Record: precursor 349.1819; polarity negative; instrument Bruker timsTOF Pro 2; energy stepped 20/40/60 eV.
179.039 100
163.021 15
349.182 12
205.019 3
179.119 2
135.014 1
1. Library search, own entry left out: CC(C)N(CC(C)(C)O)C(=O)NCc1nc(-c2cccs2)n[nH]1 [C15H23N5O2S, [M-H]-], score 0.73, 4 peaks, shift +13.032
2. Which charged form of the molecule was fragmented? [M-H]-
3. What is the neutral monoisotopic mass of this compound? 350.1889
4. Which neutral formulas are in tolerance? C20H27FO4 (-0.5 ppm), C16H26N6OS (+0.8 ppm), C13H30N6OS2 (-8.8 ppm); 41 CHNOPSFCl formulas within 10 ppm
5. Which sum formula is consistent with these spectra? C16H26N6OS
6. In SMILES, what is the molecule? c1ccsc1-c1n[nH]c(CNC(=O)NC(CC(C)C)CN(C)C)n1
